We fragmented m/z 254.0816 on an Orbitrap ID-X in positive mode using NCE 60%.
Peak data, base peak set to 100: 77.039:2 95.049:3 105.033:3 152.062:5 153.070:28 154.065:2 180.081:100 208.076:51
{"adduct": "[M+H]+", "neutral_mass": "253.0739", "precursor_ion": "C15H12NO3+", "fragments": "208.076 C14H10NO+, 180.081 C13H10N+", "neutral_losses": "CH2O2 (formic acid (or H2O + CO)) to 208.076", "diagnostic_ions": "77.039 = phenyl", "formula": "C15H11NO3", "rdbe": "11", "groups": "carboxylic acid; benzene ring", "smiles": "O=C(O)Cc1cccc2oc(-c3ccccc3)nc12"}
